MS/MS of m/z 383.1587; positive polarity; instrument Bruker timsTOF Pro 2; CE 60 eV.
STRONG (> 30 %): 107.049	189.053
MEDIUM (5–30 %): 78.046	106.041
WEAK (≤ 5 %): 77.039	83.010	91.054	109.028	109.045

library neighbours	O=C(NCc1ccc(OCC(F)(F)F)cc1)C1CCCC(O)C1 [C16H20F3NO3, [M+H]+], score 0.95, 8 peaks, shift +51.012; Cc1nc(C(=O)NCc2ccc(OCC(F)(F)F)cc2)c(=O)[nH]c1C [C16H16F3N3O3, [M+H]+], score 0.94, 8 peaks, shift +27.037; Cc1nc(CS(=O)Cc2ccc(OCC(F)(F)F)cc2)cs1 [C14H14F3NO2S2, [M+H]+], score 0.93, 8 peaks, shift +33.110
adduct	[M+H]+
formula	C19H21F3N2O3
fragments	189.053 C9H8F3O+, 107.049 C7H7O+, 106.041 C7H6O+, 91.054 C7H7+, 83.010 C2H2F3+, 78.046 C6H6+, 77.039 C6H5+
smiles	Cc1ccoc1C(=O)N1CCN(Cc2ccc(OCC(F)(F)F)cc2)CC1
